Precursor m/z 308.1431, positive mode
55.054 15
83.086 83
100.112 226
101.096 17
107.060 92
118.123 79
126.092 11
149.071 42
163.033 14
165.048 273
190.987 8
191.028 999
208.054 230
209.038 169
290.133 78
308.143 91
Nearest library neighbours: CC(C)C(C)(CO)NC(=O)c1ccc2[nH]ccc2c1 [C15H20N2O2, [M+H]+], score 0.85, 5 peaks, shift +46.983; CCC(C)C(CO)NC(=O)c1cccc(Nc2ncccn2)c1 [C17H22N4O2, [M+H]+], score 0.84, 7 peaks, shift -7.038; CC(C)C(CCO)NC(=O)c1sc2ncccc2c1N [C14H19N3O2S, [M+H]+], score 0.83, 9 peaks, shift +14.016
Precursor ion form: [M+H]+
Formula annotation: C15H21N3O2S
Contained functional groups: amide, alcohol, thiazole
Inferred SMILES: Cc1nc(-c2c[nH]c(C(=O)NC(C)(C)C(C)(C)O)c2)cs1
Instrument: Orbitrap ID-X
Collision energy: 30% (normalized)
